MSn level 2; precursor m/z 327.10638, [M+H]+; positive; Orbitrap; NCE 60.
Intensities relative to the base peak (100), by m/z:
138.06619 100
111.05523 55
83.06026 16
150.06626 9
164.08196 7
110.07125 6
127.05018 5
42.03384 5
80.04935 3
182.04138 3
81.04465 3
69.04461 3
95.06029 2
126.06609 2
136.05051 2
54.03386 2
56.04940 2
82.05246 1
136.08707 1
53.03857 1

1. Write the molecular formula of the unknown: C14H13F3N4O2
2. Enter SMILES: Cn1ccnc(N2CC(Oc3ccnc(C(F)(F)F)c3)C2)c1=O
